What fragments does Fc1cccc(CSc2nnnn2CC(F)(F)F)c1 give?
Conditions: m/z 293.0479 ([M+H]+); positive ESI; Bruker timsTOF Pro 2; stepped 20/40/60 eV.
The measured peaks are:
big peaks (above 30% of base peak) | 109.0452
mid-size peaks (5-30%) | 83.0295
Collision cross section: 153.3
